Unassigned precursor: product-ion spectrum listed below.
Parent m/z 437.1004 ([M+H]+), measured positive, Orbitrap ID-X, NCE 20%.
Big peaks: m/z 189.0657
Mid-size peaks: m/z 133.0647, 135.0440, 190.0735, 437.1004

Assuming [M+H]+, subtracting the adduct gives 437.1004 - 1.0073 = 436.0931 Da for the neutral.
156 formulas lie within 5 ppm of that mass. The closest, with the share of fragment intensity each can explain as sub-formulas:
C20H13FN6O5 -0.1 ppm, 100%
C17H18Cl2N8O2 +0.3 ppm, 100%
C22H17ClN4O4 -1.6 ppm, 100%
Fragments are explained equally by C22H17ClN4O4 and C20H13FN6O5; identified formula C22H17ClN4O4 (-1.6 ppm, RDBE 16).
Assigned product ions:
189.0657 C10H9N2O2+, loss of C12H9ClN2O2
135.0440 C8H7O2+, loss of C14H11ClN4O2
Annotation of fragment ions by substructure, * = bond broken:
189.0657 *Cc1nnc(-c2ccc(OC)cc2)o1
We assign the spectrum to 2-CHLORO-N-(4-{[5-(4-METHOXYPHENYL)-1,3,4-OXADIAZOL-2-YL]METHOXY}PHENYL)PYRIDINE-3-CARBOXAMIDE, formula C22H17ClN4O4, SMILES c1(OC)ccc(-c2nnc(COc3ccc(NC(=O)c4cccnc4Cl)cc3)o2)cc1.
